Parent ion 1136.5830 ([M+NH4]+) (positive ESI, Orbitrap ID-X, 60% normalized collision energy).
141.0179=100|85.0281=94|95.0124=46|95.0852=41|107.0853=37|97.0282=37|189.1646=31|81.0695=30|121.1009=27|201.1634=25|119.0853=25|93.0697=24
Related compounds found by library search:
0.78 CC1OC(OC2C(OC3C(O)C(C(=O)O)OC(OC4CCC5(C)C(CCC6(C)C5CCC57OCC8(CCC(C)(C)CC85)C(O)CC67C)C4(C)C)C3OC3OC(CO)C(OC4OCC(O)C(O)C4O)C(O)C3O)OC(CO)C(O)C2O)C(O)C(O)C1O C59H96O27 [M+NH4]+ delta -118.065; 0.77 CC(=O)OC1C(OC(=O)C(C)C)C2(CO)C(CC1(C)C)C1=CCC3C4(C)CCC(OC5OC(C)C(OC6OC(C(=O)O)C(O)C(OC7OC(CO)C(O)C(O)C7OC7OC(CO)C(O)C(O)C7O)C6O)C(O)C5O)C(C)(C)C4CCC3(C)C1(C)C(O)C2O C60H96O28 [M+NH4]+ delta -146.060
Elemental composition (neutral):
C54H86O24
Does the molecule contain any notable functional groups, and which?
carboxylic acid; ester; alcohol; glycoside
Canonical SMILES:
CC1(C)CCC2(C(=O)OC3OC(CO)C(O)C(O)C3O)CCC3(C)C(=CCC4C5(C)CCC(OC6OC(C(=O)O)C(OC7OC(CO)C(O)C(O)C7O)C(OC7OC(CO)C(O)C(O)C7O)C6O)C(C)(C)C5CCC43C)C2C1
